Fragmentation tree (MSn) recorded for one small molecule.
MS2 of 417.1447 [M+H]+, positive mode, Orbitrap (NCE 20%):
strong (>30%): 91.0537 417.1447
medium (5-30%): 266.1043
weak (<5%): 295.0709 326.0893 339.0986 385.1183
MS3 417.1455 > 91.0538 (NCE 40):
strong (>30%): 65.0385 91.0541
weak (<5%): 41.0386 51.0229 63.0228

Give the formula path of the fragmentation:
C24H21N2O5+ -(C17H14N2O5)-> C7H7+
Question: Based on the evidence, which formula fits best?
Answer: C24H20N2O5
Question: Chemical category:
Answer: Azoles / Pyrazoles
Question: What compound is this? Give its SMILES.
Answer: c1cc(-c2[nH]ncc2Oc2ccc(C(=O)OC)cc2)c(O)cc1OCc1ccccc1
Question: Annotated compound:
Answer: methyl 4-({3-[4-(benzyloxy)-2-hydroxyphenyl]-1H-pyrazol-4-yl}oxy)benzoate
